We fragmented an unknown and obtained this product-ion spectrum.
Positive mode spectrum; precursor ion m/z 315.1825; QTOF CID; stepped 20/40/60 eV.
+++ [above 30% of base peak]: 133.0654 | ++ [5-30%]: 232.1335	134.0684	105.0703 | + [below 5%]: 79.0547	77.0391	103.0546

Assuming [M+H]+, subtracting the adduct gives 315.1825 - 1.0073 = 314.1752 Da for the neutral.
Mass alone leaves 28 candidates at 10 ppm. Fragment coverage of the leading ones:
C10H22N10S +0.8 ppm, 95%
C17H22N4O2 +3.0 ppm, 95%
C12H23ClN8 +5.7 ppm, 95%
C10H19FN10O +7.9 ppm, 95%
Fragments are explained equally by C17H22N4O2 and C10H22N10S; identified formula C17H22N4O2 (+3.0 ppm, RDBE 9).
Observed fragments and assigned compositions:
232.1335 C14H18NO2+, loss of C3H5N3
133.0654 C9H9O+, loss of C8H14N4O
105.0703 C8H9+, loss of C9H14N4O2
Pieces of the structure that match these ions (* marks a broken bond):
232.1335 *C1CC(OC)CN1Cc1ccc2c(c1)CCO2
133.0654 *Cc1ccc2c(c1)CCO2
Answer: C17H22N4O2, COC1CC(c2nncn2C)N(Cc2ccc3c(c2)CCO3)C1
Isomeric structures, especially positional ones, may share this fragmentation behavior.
